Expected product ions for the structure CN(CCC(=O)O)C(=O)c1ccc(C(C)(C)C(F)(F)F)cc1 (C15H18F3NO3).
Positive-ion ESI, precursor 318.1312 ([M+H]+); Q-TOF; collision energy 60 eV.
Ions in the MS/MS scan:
strong (>30%): 91.055 109.045 127.036 145.027 146.054 147.061 215.070 [C13H11O3+]
medium (5-30%): 103.055 115.056 116.062 [C9H8+] 117.071 118.078 [C9H10+] 123.061 127.055 137.077 146.073 [C10H10O+] 152.044 159.042 167.068 187.074 [C10H10F3+]
